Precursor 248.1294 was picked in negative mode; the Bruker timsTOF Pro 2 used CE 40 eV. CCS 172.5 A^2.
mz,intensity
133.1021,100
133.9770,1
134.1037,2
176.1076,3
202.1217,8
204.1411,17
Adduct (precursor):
[M-H]-
What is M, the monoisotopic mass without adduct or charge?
249.1365
Assign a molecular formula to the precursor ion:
C14H18NO3-
Key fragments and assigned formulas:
204.1411 C13H18NO-; 202.1217 C13H16NO-; 133.1021 C10H13-
Which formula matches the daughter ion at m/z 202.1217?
C13H16NO-
Which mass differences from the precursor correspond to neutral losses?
CO2 (carbon dioxide) to 204.1411, CH2O2 (formic acid (or H2O + CO)) to 202.1217
What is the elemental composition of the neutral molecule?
C14H19NO3
Determine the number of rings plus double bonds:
6
Annotated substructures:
carboxylic acid; amide; benzene ring
Compound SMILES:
CC(NC(=O)c1ccc(C(C)(C)C)cc1)C(=O)O
